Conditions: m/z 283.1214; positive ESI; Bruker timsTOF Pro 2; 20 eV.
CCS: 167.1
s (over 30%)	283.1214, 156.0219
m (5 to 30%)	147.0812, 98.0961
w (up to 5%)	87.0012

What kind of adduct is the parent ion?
[M+H-CH3OH]+
What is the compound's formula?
C15H23ClN2O3
Composition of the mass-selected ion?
C14H20ClN2O2+
Major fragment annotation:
156.0219 C7H7ClNO+; 98.0961 C6H12N+
What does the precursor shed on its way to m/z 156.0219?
C7H13NO
Structural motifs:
alcohol; methoxy; tertiary amine; pyridine; pyrrolidine; aryl chloride
2D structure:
COc1ncc(CN2CC(C)(CO)C(C)(CO)C2)cc1Cl
